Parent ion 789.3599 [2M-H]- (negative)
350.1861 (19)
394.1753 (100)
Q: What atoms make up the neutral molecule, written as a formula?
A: C22H25N3O4
Q: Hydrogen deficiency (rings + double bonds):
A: 12
Q: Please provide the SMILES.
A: c1cc(C(=O)N(C)c2ccc(CNC(=O)C3CCC(C(=O)O)CC3)cc2)ccn1
Q: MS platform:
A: Bruker timsTOF Pro 2
Q: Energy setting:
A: 60 eV
Q: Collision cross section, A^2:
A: 273.3
